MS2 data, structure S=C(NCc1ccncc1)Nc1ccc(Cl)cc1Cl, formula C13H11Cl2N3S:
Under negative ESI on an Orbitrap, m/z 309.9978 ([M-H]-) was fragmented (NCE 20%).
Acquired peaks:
103.0295|3; 149.0171|100; 159.9717|75; 274.0200|7; 276.0091|18; 309.9968|8
